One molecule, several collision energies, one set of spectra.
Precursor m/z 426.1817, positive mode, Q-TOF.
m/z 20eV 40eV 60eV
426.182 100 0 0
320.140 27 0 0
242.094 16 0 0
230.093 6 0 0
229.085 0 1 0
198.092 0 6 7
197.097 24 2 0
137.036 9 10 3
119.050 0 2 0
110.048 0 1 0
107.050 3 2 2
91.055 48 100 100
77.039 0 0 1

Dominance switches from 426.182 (C26H24N3O3+) to 91.055 (C7H7+) across the collision energy range.
Give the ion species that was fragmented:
[M+H]+
For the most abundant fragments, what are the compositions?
320.140 C19H18N3O2+, 242.094 C13H12N3O2+, 197.097 C14H13O+, 91.055 C7H7+
MolecularFormula:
C26H23N3O3
Which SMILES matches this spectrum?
c1ccccc1COc1ccc(CN(C(=O)c2ccc(=O)n(C)n2)c2ccccc2)cc1
